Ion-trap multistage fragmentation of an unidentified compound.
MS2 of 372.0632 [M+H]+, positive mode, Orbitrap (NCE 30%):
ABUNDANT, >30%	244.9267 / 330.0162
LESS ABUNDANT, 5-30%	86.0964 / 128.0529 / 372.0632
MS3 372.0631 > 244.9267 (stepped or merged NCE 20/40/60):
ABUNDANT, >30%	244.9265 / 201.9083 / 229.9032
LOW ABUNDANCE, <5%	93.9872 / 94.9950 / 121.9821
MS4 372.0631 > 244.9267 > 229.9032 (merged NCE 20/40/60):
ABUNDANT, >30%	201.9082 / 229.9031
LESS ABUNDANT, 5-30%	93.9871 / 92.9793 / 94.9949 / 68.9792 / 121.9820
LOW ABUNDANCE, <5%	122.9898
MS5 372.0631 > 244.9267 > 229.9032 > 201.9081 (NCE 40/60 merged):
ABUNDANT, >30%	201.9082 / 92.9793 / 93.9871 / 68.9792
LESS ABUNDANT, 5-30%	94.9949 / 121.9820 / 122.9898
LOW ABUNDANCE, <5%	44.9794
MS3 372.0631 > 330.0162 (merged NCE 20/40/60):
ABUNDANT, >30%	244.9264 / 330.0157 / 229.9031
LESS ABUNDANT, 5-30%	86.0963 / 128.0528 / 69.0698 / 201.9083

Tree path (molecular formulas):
C16H23BrNO2S+ -(C8H17N)-> C8H6BrO2S+ -(CH3)-> C7H3BrO2S+ -(CO)-> C6H3BrOS+
C16H23BrNO2S+ -(C3H6)-> C13H17BrNO2S+
{"formula": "C16H22BrNO2S", "name": "(3-bromo-5-methoxy-4-propan-2-yloxyphenyl)-piperidin-1-ylmethanethione", "smiles": "COc1cc(C(=S)N2CCCCC2)cc(Br)c1OC(C)C"}
